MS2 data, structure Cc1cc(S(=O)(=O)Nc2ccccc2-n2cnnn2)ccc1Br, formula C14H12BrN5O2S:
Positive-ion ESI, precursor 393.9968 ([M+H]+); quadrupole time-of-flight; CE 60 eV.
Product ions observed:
s (above 30% of base peak): [106.0526 133.0639]
m (5-30%): [79.0415 89.0384 [C7H5+] 90.0464 [C7H6+] 105.0450 168.9653 [C7H6Br+]]
Collision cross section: 179.1
